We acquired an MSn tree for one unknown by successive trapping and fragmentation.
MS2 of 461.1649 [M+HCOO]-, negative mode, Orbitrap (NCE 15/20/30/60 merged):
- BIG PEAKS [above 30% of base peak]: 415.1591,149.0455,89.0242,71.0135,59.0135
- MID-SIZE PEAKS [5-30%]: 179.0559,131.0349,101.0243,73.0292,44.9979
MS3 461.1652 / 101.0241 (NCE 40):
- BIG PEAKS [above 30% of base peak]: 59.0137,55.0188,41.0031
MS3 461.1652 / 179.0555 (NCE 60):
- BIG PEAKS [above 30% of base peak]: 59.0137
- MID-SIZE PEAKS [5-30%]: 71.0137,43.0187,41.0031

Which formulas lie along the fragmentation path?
C20H29O12-, minus C16H24O9 gives C4H5O3-
C20H29O12-, minus C14H18O6 gives C6H11O6-
What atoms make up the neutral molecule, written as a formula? C19H28O10. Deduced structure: C1(O)C(CO)OC(OCCc2ccccc2)C(OC2OCC(O)C(O)C2O)C1O.
